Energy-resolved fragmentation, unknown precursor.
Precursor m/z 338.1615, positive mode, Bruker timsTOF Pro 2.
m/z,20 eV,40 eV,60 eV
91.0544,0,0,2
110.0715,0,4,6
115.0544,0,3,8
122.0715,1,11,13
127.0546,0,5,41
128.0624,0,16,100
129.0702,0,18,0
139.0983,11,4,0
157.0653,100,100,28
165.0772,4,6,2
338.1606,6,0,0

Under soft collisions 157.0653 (C11H9O+) leads; under hard collisions 128.0624 (C10H8+) leads.
1. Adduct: [M+H]+
2. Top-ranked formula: C18H19N5O2
3. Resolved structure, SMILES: O=C(NCc1nnc2n1CCC2)NC(c1ccccc1)c1ccco1
